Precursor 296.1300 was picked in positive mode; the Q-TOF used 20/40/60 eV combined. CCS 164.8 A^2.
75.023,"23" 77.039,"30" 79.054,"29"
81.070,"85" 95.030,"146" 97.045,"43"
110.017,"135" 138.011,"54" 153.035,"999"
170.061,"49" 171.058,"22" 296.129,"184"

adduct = [M+H]+
candidate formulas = C9H22N5O2PS (-1.6 ppm), C15H18FNO4 (+2.5 ppm), C11H17N7OS (+4.0 ppm), C18H17NO3 (+6.4 ppm); 27 CHNOPSFCl formulas within 10 ppm
formula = C15H18FNO4
diagnostic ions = 77.039 = phenyl
smiles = COc1ccc(F)cc1C(=O)NC1CCC(C(=O)O)CC1
